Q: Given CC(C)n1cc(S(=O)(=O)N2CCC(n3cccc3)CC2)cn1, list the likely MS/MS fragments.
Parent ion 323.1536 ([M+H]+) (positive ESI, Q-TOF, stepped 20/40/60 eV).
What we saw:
{"moz": [68.050,82.066,83.025,108.081,130.991,149.108,173.039,202.065,213.070,214.068,228.080,256.112,323.154], "y": [20,63,66,39,999,27,874,304,113,24,21,333,391]}
Collision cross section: 179.5
